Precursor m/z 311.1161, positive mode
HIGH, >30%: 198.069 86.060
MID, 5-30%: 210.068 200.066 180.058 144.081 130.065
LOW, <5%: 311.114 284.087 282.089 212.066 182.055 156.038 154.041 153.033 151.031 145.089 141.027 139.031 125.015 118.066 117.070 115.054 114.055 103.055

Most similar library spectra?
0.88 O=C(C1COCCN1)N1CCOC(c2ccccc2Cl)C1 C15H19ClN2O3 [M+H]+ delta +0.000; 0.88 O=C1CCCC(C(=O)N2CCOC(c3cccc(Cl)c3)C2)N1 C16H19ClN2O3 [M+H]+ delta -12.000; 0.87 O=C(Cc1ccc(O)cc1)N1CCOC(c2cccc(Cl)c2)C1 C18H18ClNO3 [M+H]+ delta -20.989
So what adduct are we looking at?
[M+H]+
Which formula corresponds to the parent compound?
C15H19ClN2O3
SMILES:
O=C(C1CNCCO1)N1CCOC(c2ccccc2Cl)C1
MS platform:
Bruker timsTOF Pro 2
Energy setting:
40 eV
Collision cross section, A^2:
172.8
